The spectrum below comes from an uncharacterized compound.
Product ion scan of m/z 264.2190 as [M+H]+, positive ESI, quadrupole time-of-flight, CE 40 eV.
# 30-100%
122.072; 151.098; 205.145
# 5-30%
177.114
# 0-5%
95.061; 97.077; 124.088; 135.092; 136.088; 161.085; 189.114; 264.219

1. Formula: C14H25N5
2. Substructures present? secondary amine, aniline nitrogen, piperidine, pyrimidine
3. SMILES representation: CC(C)NC1CCN(c2ccnc(N(C)C)n2)CC1
4. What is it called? N,N-dimethyl-4-{4-[(propan-2-yl)amino]piperidin-1-yl}pyrimidin-2-amine
